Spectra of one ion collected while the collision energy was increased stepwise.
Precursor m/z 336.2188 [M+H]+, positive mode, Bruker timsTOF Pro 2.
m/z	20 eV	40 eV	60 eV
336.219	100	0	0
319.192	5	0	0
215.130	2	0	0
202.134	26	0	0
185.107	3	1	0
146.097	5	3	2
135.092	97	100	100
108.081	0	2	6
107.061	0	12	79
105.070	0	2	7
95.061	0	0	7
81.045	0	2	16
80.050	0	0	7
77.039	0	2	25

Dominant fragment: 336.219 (C20H26N5+) at low energy, 135.092 (C8H11N2+) at high energy.
1. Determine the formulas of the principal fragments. 202.134 C12H16N3+; 135.092 C8H11N2+; 107.061 C6H7N2+; 81.045 C4H5N2+; 77.039 C6H5+
2. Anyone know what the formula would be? C20H25N5
3. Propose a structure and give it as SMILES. CC(Nc1cnn(-c2cc(C)ccc2C)c1C)c1cc2n(n1)CCC2
4. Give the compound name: 1-(2,5-dimethylphenyl)-5-methyl-N-(1-{4H,5H,6H-pyrrolo[1,2-b]pyrazol-2-yl}ethyl)-1H-pyrazol-4-amine
